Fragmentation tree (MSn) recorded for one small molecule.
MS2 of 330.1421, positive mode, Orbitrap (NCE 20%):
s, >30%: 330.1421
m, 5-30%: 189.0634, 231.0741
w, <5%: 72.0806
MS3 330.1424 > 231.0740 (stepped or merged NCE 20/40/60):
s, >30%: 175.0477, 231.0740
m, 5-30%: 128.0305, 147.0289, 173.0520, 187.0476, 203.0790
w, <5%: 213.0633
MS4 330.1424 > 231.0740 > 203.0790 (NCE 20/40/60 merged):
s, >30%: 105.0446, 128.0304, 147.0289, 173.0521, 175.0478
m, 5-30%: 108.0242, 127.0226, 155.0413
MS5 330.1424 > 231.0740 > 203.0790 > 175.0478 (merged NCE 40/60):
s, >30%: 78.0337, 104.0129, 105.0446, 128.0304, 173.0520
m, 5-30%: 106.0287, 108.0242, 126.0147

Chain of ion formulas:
C15H19F3N3O2+ -(C5H9NO)-> C10H10F3N2O+ -(CO)-> C9H10F3N2+ -(C2H4)-> C7H6F3N2+
{"adduct": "[M+H]+", "formula": "C15H18F3N3O2", "name": "2-(pyrrolidine-1-carbonyl)-4-[6-(trifluoromethyl)pyridin-2-yl]morpholine", "smiles": "O=C(C1CN(c2cccc(C(F)(F)F)n2)CCO1)N1CCCC1"}
